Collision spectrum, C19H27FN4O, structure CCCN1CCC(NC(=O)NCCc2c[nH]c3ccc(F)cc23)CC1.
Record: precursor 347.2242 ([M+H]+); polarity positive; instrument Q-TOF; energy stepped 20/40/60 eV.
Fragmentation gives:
abundant [over 30%]: 126.129 [C8H16N+]; 169.135 [C9H17N2O+]; 347.225 [C19H28FN4O+]. less abundant [5 to 30%]: 84.082 [C5H10N+]; 143.155 [C8H19N2+]; 162.072 [C10H9FN+]. low abundance [up to 5%]: 98.097 [C6H12N+]; 124.113 [C8H14N+].
CCS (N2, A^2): 177.8
